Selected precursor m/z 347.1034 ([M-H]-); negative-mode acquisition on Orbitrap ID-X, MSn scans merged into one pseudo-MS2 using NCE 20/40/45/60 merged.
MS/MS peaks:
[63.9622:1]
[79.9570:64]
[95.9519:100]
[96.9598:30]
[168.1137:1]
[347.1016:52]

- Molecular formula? C12H20N4O6S
- Peak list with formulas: 96.9598 HO4S-; 95.9519 O4S-; 79.9570 O3S-
- Report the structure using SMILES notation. N1(OS(=O)(=O)O)C(=O)N2CC1CCC2C(=O)NC1CCNCC1
- Compound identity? Relebactam
